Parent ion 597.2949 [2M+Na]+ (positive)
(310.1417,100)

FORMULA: C17H21NO3
PRECURSOR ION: C34H42N2NaO6+
FRAGMENTS: 310.1417 C17H21NNaO3+
INSTRUMENT: Bruker timsTOF Pro 2
COLLISION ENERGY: 40 eV
CCS: 248.6
